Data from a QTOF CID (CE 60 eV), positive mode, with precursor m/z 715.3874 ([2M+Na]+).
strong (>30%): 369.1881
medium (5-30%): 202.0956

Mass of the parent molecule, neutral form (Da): 346.1980. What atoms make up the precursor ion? C32H50F6N8NaO2+. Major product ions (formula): 202.0956 C9H13N3NaO+. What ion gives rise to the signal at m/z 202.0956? C9H13N3NaO+. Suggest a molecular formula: C16H25F3N4O. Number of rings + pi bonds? 5. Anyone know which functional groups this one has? urea; pyrrolidine; pyrazole; trifluoromethyl. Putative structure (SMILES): CC(C)CCn1ccc(NC(=O)N2CCC(C(F)(F)F)C2(C)C)n1.
